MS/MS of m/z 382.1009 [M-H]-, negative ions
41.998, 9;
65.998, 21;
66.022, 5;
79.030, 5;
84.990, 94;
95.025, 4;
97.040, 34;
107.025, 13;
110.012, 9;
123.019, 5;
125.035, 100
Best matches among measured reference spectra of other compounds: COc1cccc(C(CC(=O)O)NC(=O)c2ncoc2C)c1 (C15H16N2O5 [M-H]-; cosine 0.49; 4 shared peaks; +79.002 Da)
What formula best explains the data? C17H16F3N3O4
Compound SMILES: COC(=O)c1cnn(CC(=O)NC2(c3ccc(OC(F)(F)F)cc3)CC2)c1
Instrument: Orbitrap ID-X
CE: 60% (normalized)
